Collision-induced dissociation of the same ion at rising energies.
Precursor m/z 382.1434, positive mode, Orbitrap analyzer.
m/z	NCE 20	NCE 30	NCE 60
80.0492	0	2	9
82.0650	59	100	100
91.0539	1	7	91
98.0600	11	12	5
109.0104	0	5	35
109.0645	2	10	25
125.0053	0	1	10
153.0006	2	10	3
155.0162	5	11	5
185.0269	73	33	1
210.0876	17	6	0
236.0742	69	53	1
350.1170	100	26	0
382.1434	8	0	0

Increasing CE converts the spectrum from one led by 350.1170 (C16H20N3O4S+) to one led by 82.0650 (C5H8N+).
Adduct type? [M+H]+. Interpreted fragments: 350.1170 C16H20N3O4S+, 236.0742 C12H14NO2S+, 185.0269 C8H9O3S+, 155.0162 C7H7O2S+, 153.0006 C7H5O2S+, 125.0053 C6H5OS+, 109.0645 C7H9O+, 109.0104 C6H5S+. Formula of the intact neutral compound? C17H23N3O5S. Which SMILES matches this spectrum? COCc1ccccc1S(=O)(=O)N1CCC(C2(C)NC(=O)NC2=O)CC1.
